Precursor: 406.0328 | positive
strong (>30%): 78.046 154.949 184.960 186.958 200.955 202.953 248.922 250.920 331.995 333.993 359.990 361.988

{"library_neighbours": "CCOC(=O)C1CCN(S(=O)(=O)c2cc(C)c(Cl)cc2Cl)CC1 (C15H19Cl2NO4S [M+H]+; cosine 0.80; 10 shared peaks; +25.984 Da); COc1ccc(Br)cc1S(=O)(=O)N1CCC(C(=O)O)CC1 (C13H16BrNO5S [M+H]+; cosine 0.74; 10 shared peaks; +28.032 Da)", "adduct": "[M+H]+", "formula": "C15H20BrNO5S", "neutral_losses": "C2H6O (ethanol) to 359.990", "smiles": "CCOC(=O)C1CCCN(S(=O)(=O)c2ccc(Br)c(OC)c2)C1", "instrument": "Bruker timsTOF Pro 2", "collision_energy": "20/40/60 eV combined", "ccs": "181.2"}
